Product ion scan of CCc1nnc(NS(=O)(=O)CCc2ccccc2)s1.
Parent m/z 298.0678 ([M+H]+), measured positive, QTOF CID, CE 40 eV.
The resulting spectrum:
# high (over 30%)
105.0702
# mid (5 to 30%)
79.0546 103.0545 77.0390
CCS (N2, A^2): 160.0
